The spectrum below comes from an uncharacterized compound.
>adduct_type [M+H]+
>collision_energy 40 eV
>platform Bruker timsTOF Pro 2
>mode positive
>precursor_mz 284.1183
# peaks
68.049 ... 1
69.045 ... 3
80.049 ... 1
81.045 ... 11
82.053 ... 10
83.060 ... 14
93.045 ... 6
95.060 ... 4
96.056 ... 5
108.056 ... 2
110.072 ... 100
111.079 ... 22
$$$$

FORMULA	C11H17N5O2S
SMILES	CC(C)n1cc(S(=O)(=O)N(C)c2ccn(C)n2)cn1
NAME	N-methyl-N-(1-methyl-1H-pyrazol-3-yl)-1-(propan-2-yl)-1H-pyrazole-4-sulfonamide
